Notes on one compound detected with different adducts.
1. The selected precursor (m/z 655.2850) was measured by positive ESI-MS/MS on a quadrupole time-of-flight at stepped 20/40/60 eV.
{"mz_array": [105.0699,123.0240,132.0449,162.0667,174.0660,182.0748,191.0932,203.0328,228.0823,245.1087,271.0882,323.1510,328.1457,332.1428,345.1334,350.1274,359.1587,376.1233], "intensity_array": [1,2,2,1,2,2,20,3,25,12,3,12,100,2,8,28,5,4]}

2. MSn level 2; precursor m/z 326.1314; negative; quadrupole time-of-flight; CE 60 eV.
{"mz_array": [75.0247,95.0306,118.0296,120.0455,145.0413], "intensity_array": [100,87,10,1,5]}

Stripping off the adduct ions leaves 327.1389 from 655.2850 as [2M+H]+, 327.1387 from 326.1314 as [M-H]-.
Proposed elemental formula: C18H18FN3O2
Assigned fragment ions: from the [2M+H]+ precursor, 328.1457 C18H19FN3O2+; 245.1087 C14H14FN2O+; 228.0823 C14H11FNO+
Tentative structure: c1ccc(NC(=O)c2cccc(F)c2)cc1CNC(=O)NC1CC1
